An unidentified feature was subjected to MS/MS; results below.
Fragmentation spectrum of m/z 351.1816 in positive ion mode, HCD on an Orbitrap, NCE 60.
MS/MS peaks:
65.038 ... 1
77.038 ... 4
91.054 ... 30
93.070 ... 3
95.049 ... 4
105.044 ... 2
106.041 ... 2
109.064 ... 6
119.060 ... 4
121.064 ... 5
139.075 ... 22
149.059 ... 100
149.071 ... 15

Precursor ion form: [M+H]+. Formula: C20H22N4O2. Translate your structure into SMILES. COc1cc(C(=O)N2CCC(c3nc4cccnc4n3C)C2)ccc1C. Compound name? 1-(3-METHOXY-4-METHYLBENZOYL)-3-{3-METHYL-3H-IMIDAZO[4,5-B]PYRIDIN-2-YL}PYRROLIDINE.
